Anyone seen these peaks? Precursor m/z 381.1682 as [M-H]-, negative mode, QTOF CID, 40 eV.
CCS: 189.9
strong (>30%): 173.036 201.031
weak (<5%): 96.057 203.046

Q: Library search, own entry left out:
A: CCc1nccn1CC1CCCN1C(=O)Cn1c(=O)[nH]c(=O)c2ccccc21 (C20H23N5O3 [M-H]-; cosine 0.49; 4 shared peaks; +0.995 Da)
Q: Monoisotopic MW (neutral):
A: 382.1753
Q: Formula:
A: C19H22N6O3
Q: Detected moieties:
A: amide; benzene ring; pyrrolidine; pyrimidine
Q: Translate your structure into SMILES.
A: c1ccc2c(c1)c(=O)[nH]c(=O)n2CC(=O)N1CCCC1Cn1nc(C)nc1C
